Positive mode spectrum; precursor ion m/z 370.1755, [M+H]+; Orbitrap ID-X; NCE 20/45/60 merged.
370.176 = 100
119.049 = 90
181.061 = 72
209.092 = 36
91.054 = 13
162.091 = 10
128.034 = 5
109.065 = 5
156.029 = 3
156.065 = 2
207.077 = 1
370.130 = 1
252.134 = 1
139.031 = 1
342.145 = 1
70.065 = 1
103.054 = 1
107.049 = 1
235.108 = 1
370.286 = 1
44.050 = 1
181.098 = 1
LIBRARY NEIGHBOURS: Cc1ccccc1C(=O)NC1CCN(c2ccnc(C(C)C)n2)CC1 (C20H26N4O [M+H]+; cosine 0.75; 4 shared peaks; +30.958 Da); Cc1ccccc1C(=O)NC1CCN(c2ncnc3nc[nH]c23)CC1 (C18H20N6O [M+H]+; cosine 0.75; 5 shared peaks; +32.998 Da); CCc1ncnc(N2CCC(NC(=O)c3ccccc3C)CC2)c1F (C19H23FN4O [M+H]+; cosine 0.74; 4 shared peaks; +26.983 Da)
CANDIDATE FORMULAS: C18H25F2N3OS (-1.1 ppm), C20H23N3O4 (-1.7 ppm), C13H20FN9O3 (+2.5 ppm); 34 CHNOPSFCl formulas within 5 ppm
FORMULA: C20H23N3O4
FRAGMENTS: 209.092 C10H13N2O3+, 181.061 C8H9N2O3+, 119.049 C8H7O+
GROUPS: amide; lactam; benzene ring; pyridine
SMILES: CCOc1cn2c(cc1=O)C(=O)N(CCNC(=O)c1ccccc1C)CC2
